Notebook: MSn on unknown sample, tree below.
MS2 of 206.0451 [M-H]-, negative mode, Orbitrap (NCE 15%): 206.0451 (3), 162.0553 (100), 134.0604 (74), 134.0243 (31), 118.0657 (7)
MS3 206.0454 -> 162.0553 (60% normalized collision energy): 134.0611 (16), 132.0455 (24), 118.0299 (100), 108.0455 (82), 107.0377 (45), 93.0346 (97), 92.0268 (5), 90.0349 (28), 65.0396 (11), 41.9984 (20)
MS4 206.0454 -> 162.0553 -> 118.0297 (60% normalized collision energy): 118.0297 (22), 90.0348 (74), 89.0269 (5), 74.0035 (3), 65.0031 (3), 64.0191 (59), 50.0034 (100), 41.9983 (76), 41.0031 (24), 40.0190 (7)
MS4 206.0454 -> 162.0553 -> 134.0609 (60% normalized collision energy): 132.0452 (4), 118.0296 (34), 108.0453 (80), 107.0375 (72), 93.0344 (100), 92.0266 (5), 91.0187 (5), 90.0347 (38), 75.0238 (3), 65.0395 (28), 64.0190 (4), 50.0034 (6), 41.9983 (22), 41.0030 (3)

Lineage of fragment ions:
C10H8NO4- -(CO2)-> C9H8NO2- -(C2H4O)-> C7H4NO-
C10H8NO4- -(CO2)-> C9H8NO2- -(CO)-> C8H8NO-
formula: C10H9NO4
smiles: CC(C(=O)O)n1c(=O)oc2ccccc21
